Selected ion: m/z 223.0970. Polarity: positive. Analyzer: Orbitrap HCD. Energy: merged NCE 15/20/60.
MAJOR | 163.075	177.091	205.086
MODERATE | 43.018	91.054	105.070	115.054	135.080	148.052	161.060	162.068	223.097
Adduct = [M+H]+
Formula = C12H14O4
Groups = ketone, alcohol
Smiles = CC1=CC2=C(C)C(=O)C(C)(O)C(O)C2=CO1
Name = (7R,8R)-7,8-dihydroxy-3,5,7-trimethyl-8H-isochromen-6-one
